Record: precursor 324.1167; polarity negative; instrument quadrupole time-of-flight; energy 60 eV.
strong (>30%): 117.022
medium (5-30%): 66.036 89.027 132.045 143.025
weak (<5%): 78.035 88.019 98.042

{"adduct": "[M-H]-", "neutral_mass": "325.1238", "candidate_formulas": "C15H17F2N3O3 (+0.5 ppm), C9H18F2N7O2P (+3.7 ppm), C13H22F2NO4P (-4.5 ppm), C9H20ClN7O4 (-7.9 ppm); 46 CHNOPSFCl formulas within 10 ppm", "formula": "C15H17F2N3O3", "groups": "alcohol; methoxy; nitrile; urea; benzene ring; pyrrolidine", "smiles": "COc1cc(CNC(=O)N2CC(F)(F)CC2CO)ccc1C#N"}
